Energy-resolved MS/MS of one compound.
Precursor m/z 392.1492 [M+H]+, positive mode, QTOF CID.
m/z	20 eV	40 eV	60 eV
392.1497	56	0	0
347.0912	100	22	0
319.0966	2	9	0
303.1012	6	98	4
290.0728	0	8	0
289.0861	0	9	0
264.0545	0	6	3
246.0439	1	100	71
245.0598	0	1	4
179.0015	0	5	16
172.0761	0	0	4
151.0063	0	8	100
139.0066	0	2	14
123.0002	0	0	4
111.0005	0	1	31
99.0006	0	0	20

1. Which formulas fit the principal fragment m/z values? 347.0912 C16H16ClN4O3+; 303.1012 C15H16ClN4O+; 246.0439 C12H9ClN3O+; 111.0005 C6H4Cl+
2. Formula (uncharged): C18H22ClN5O3
3. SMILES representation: CN(C)CCN(CC(=O)O)C(=O)c1nc(C2CC2)n(-c2ccccc2Cl)n1
